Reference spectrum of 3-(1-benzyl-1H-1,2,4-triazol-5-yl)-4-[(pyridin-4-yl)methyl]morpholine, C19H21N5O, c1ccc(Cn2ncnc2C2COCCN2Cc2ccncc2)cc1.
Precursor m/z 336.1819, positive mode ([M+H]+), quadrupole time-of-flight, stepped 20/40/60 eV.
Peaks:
**large** 106.0657 [C7H8N+] 133.0764 [C8H9N2+] 151.0871 [C8H11N2O+] 177.1027 [C10H13N2O+] 336.1829 [C19H22N5O+]
**medium** 91.0549 [C7H7+] 119.0607 [C7H7N2+] 120.0685 [C7H8N2+]
CCS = 179.9
